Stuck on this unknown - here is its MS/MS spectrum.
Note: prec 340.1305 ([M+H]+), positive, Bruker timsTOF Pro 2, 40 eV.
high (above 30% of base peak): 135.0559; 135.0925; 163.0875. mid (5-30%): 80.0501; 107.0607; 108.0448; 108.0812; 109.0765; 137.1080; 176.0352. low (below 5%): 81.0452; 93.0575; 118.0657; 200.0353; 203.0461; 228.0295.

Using [M+H]+, the arithmetic 340.1305 - 1.0073 gives 339.1232 Da for M.
61 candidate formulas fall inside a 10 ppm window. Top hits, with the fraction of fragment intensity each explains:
C13H20F3N3O2S +1.2 ppm, 99%
C11H17N9O2S +1.9 ppm, 99%
C18H17N3O4 +3.9 ppm, 100%
C16H19F2N3OS +4.5 ppm, 100%
C13H18ClN7O2 +6.4 ppm, 100%
Equal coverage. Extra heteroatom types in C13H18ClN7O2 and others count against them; C18H17N3O4 stands (+3.9 ppm, RDBE 12).
My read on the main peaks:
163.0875 C9H11N2O+, loss of C9H7NO3
135.0925 C8H11N2+, loss of C10H7NO4
135.0559 C7H7N2O+, loss of C11H11NO3
107.0607 C6H7N2+, loss of C12H11NO4
80.0501 C5H6N+, loss of C13H12N2O4
Putative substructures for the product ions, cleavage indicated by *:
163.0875 *C(=O)c1cn(CC)nc1C1CC1
135.0925 *c1cn(CC)nc1C1CC1
135.0559 *C(=O)c1cn(*)nc1C1CC1
107.0607 *c1cn(*)nc1C1CC1
What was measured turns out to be CCn1cc(C(=O)Nc2ccc3oc(C(=O)O)cc3c2)c(C2CC2)n1, i.e. C18H17N3O4.
